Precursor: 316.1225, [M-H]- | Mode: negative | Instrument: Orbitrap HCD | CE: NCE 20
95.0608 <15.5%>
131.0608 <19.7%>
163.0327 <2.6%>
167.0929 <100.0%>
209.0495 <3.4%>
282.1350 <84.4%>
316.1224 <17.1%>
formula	C15H19N5OS
precursor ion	C15H18N5OS-
name	2-[(3,5-dimethyl-1H-pyrazol-1-yl)acetyl]-N-(3-methylphenyl)hydrazinecarbothioamide
smiles	Cc1cccc(NC(=S)NNC(=O)Cn2nc(C)cc2C)c1
